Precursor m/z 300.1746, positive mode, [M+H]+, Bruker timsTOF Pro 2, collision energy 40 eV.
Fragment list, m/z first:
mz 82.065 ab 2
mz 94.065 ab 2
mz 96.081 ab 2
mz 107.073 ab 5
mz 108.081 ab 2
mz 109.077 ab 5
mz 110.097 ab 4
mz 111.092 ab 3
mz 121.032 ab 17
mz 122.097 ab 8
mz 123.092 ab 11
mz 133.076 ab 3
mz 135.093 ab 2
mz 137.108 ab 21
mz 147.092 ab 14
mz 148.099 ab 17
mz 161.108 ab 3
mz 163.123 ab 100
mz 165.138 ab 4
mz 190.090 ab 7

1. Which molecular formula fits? C14H25N3O2S
2. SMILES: Cc1nn(C)c(C)c1C1CCCN1CCCS(C)(=O)=O
